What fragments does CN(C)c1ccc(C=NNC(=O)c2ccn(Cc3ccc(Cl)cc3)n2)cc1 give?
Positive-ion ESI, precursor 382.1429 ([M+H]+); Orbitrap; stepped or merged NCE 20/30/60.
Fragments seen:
over 30%	147.092,382.143,125.015
5 to 30%	237.043,219.032,145.076,120.081,132.068,146.084,79.054,256.097,105.057
